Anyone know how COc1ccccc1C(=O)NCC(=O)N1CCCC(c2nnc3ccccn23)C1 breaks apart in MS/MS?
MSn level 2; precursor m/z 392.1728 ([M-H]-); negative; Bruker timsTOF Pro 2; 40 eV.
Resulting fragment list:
- tall: 99.020 [C3H3N2O2-]; 207.078 [C10H11N2O3-]; 170.071 [C10H8N3-]
- medium: 172.086 [C10H10N3-]; 175.049; 172.093
- short: 119.048; 132.056 [C7H6N3-]; 118.042 [C6H4N3-]; 119.052 [C8H7O-]; 132.061
